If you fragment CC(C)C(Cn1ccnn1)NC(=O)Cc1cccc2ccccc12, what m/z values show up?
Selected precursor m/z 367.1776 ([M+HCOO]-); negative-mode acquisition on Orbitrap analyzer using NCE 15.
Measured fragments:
44.9976 : 646, 68.0248 : 36 "C2H2N3-", 141.0706 : 110 "C11H9-", 321.1721 : 999 "C19H21N4O-"
